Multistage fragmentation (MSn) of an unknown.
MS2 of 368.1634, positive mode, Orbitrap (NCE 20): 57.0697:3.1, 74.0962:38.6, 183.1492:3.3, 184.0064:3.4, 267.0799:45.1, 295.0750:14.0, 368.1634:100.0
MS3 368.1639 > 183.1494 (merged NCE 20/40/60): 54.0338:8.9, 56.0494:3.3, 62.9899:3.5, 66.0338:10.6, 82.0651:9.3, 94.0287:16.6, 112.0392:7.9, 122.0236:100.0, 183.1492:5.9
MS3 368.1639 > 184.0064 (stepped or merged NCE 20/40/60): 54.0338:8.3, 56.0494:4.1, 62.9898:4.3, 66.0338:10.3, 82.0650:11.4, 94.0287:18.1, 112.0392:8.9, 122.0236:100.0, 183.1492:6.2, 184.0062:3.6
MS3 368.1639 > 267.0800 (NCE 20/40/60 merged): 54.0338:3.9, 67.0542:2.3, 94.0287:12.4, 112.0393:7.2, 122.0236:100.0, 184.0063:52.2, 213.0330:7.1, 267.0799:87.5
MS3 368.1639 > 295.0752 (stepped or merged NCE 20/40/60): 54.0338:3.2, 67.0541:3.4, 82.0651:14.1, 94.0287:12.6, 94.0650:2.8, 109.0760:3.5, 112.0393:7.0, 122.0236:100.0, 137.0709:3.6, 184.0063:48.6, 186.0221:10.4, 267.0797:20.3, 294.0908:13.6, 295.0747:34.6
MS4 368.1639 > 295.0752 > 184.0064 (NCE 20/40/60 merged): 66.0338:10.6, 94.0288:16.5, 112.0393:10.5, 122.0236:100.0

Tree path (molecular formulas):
C17H26N3O4S+ -(C7H7NO3S)-> C10H19N2O+
C17H26N3O4S+ -(C10H20N2O)-> C7H6NO3S+
C17H26N3O4S+ -(C5H11NO)-> C12H15N2O3S+
C17H26N3O4S+ -(C4H11N)-> C13H15N2O4S+ -(C6H9NO)-> C7H6NO3S+
Adduct: [M+H]+
Formula: C17H25N3O4S
Smiles: CC(C)CNC(=O)C1CCN(C(=O)c2ccc(S(C)(=O)=O)nc2)CC1
